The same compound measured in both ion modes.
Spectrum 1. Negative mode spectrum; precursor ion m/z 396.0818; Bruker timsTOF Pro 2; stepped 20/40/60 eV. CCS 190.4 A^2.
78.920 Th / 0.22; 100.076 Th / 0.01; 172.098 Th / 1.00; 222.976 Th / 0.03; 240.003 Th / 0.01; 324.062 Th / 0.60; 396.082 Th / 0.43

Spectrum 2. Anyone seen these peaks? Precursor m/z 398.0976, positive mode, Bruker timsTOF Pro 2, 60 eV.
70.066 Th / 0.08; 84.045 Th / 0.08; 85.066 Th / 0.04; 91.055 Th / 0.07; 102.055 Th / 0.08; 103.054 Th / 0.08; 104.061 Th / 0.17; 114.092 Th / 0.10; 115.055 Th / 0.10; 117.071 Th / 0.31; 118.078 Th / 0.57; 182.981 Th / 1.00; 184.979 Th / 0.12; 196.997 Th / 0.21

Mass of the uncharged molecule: 397.0891 from 396.0818 as [M-H]-, 397.0903 from 398.0976 as [M+H]+.
FORMULA: C18H24BrNO4
FRAGMENTS: from the [M-H]- precursor, 324.062 C15H19BrNO2-, 222.976 C10H8BrO-, 172.098 C8H14NO3-, 78.920 Br-
SMILES: c1cc(CCC(=O)N(CCC(=O)O)C2CCOCC2)cc(C)c1Br
